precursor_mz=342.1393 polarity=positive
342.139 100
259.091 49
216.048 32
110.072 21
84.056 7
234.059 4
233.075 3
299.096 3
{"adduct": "[M+H]+", "formula": "C17H19N5OS", "fragments": "259.091 C14H15N2OS+; 233.075 C12H13N2OS+; 216.048 C12H10NOS+; 110.072 C5H8N3+; 84.056 C3H6N3+", "name": "2-(2,4-dimethylphenyl)-N-[1-(4-methyl-4H-1,2,4-triazol-3-yl)ethyl]-1,3-thiazole-4-carboxamide", "smiles": "Cc1ccc(-c2nc(C(=O)NC(C)c3nncn3C)cs2)c(C)c1", "instrument": "Bruker timsTOF Pro 2", "collision_energy": "20 eV", "ccs": "190.3"}
